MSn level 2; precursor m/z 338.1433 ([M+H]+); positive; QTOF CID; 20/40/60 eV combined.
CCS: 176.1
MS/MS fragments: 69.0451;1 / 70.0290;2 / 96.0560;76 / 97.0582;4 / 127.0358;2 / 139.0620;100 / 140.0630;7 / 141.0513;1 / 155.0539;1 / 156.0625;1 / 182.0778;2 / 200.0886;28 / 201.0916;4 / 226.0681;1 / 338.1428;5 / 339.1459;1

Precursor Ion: C15H18F2N5O2+
Fragments: 200.0886 C10H12F2NO+; 139.0620 C5H7N4O+; 96.0560 C4H6N3+
Formula: C15H17F2N5O2
Rdbe: 9
Smiles: Cn1ncnc1CNC(=O)N1CCOC(c2ccc(F)c(F)c2)C1
Name: 2-(3,4-difluorophenyl)-N-[(1-methyl-1H-1,2,4-triazol-5-yl)methyl]morpholine-4-carboxamide
